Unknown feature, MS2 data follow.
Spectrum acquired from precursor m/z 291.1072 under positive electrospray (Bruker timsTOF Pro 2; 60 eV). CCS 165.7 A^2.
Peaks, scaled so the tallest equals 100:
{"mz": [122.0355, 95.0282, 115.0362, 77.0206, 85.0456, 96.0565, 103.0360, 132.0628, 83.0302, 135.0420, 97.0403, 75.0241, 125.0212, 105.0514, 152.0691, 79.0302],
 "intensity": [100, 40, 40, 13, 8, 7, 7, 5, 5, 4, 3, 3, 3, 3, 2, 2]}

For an [M+H]+ ion, the uncharged species has mass 291.1072 - 1.0073 = 290.0999 Da.
Mass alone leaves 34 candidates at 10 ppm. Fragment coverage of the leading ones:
C11H13F3N4O2 +3.0 ppm, 100%
C11H16F2N4OS -4.7 ppm, 100%
C14H12F2N4O +6.9 ppm, 100%
C10H15FN4O5 -9.4 ppm, 100%
In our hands C11H13F3N4O2 and C14H12F2N4O covered the product ions equally; we went with C11H13F3N4O2 (+3.0 ppm, RDBE 6).
Identify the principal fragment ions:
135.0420 C6H6F3+, loss of C5H8N4O2
132.0628 C6H8F2N+, loss of C5H6FN3O2
115.0362 C3H6F3O+, loss of C8H8N4O
103.0360 C5H5F2+, loss of C6H9FN4O2
77.0206 C3H3F2+, loss of C8H11FN4O2
Everything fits O=C(Nc1ccncn1)N1CCC(O)(C(F)(F)F)CC1, a C11H13F3N4O2 molecule.
